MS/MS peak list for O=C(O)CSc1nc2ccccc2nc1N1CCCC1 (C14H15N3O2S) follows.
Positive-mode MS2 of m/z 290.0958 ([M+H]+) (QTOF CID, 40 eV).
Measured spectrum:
over 30%: [129.0453, 143.0613, 196.0876, 198.1034, 202.0441, 212.1188]
5 to 30%: [102.0346, 131.0613, 169.0765, 170.0735, 175.0331, 181.0770, 183.0821, 184.0874, 189.0371, 230.0755, 231.0823, 244.0910]
CCS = 164.7
